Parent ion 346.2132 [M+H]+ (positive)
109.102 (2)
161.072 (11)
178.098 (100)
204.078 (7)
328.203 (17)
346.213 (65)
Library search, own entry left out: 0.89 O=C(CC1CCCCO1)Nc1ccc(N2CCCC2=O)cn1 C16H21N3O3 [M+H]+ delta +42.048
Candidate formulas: C14H30F3N3OS (-0.7 ppm), C16H28FN3O4 (-1.3 ppm), C19H27N3O3 (+2.0 ppm), C17H32NO4P (-2.8 ppm), C19H30ClF2N (+7.1 ppm); 27 CHNOPSFCl formulas within 10 ppm
Proposed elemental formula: C19H27N3O3
Which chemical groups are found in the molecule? amide; lactam; pyridine
Any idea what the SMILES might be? CC(C)C1CC(CC(=O)Nc2ccc(N3CCCC3=O)cn2)CCO1
Compound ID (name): N-[5-(2-oxopyrrolidin-1-yl)pyridin-2-yl]-2-[2-(propan-2-yl)oxan-4-yl]acetamide
Which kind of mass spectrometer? Bruker timsTOF Pro 2
Energy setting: 20/40/60 eV combined
CCS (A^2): 195.7
